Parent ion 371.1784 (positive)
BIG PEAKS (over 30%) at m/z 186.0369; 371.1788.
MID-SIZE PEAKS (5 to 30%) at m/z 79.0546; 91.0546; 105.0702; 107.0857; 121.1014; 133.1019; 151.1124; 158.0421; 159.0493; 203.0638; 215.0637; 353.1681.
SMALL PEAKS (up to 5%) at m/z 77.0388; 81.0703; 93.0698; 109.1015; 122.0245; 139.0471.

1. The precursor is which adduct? [M+H]+
2. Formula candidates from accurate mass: C21H26N2O2S (-1.0 ppm), C18H24F2N2O4 (+1.9 ppm), C12H26N4O9 (+3.1 ppm), C16H21F3N6O (-4.8 ppm), C13H22F4N6O2 (-7.9 ppm); 75 CHNOPSFCl formulas within 10 ppm
3. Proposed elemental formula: C18H24F2N2O4
4. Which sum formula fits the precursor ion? C18H25F2N2O4+
5. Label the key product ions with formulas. 353.1681 C18H23F2N2O3+; 215.0637 C9H9F2N2O2+; 203.0638 C8H9F2N2O2+; 186.0369 C8H6F2NO2+; 107.0857 C8H11+
6. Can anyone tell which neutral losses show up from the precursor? H2O (water) to 353.1681
7. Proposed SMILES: c1cnc(OCC(F)F)cc1C(=O)NCC1CCC2(CCOCC2)C1O
8. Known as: 2-(2,2-difluoroethoxy)-N-({1-hydroxy-8-oxaspiro[4.5]decan-2-yl}methyl)pyridine-4-carboxamide
9. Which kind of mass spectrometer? Bruker timsTOF Pro 2
10. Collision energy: stepped 20/40/60 eV
11. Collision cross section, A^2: 194.2
